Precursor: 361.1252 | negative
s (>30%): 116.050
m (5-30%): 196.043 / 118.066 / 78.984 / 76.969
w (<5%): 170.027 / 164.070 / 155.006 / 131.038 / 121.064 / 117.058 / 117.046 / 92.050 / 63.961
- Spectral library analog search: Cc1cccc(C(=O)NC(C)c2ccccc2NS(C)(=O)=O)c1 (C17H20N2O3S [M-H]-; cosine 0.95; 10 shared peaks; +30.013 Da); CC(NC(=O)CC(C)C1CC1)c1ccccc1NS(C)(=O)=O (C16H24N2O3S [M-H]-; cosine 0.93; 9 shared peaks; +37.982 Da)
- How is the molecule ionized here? [M-H]-
- Exact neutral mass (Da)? 362.1300
- So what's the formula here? C18H22N2O4S
- Resolved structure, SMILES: COCc1cccc(C(=O)NC(C)c2ccccc2NS(C)(=O)=O)c1
- State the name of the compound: N-[1-(2-methanesulfonamidophenyl)ethyl]-3-(methoxymethyl)benzamide
- Instrument: Bruker timsTOF Pro 2
- Which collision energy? 60 eV
- CCS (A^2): 184.6
